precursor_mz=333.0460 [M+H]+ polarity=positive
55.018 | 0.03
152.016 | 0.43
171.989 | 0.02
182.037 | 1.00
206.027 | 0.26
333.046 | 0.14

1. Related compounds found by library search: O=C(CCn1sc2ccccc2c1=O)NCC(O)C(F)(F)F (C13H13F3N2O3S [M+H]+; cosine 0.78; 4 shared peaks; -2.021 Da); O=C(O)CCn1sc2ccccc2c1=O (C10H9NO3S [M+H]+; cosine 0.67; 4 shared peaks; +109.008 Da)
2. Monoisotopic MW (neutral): 332.0386
3. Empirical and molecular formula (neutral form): C16H13ClN2O2S
4. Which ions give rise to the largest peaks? 206.027 C10H8NO2S+, 182.037 C9H9ClNO+, 152.016 C7H6NOS+
5. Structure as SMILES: O=C(CCSc1nc2ccccc2o1)Nc1ccccc1Cl
6. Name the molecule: 3-(1,3-benzoxazol-2-ylsulfanyl)-N-(2-chlorophenyl)propanamide
7. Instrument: Orbitrap ID-X
8. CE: NCE 15%
